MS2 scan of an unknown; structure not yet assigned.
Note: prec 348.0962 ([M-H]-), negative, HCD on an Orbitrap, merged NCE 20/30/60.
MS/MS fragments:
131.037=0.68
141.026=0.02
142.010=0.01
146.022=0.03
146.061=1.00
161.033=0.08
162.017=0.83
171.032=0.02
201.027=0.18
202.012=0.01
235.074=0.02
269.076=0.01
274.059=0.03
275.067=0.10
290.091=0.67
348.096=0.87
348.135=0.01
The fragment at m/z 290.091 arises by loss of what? C2H2O2. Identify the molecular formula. C17H14F3N3O2. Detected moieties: amide; benzene ring; pyridine; indole; trifluoromethyl. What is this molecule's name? EiM08-38345. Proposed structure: Cn1ccc2c(OCC(=O)Nc3ccc(C(F)(F)F)nc3)cccc21.
